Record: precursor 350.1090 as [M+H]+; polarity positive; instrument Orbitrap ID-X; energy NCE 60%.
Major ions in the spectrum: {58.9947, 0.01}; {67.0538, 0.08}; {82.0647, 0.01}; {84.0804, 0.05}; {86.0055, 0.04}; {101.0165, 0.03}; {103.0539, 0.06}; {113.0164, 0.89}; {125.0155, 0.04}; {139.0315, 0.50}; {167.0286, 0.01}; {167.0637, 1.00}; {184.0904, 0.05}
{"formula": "C17H20ClN3OS", "smiles": "O=C(CCc1cccc(Cl)c1)NCC1CCCN1c1nccs1"}
